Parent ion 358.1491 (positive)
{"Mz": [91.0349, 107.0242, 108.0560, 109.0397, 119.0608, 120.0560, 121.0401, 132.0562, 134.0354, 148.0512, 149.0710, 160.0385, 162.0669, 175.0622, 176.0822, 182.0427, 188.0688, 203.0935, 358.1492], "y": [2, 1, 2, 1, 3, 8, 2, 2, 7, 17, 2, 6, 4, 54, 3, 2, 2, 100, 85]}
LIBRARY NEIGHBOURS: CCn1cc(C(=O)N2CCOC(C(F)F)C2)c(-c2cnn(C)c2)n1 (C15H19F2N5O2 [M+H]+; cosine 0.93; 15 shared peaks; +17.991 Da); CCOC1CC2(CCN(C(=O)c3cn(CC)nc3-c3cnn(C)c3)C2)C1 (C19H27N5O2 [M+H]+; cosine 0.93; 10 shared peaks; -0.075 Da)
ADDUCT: [M+H]+
FORMULA: C15H18F3N5O2
FRAGMENTS: 134.0354 C6H4N3O+; 120.0560 C6H6N3+
SMILES: CCn1cc(C(=O)N2CCC(O)(C(F)(F)F)C2)c(-c2cnn(C)c2)n1
INSTRUMENT: Bruker timsTOF Pro 2
COLLISION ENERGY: 20/40/60 eV combined
CCS: 185.9
